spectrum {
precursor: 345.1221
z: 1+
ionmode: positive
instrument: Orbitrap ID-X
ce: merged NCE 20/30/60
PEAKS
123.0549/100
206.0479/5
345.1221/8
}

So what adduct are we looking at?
[M+H]+
Suggest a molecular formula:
C16H17ClN6O
Formula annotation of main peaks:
206.0479 C10H9ClN3+, 123.0549 C6H7N2O+
Which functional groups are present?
amide; benzene ring; pyrazole; aryl chloride
Structure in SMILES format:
Cn1cc(C(=O)NCCc2nc(-c3ccc(Cl)cc3)n[nH]2)c(C)n1
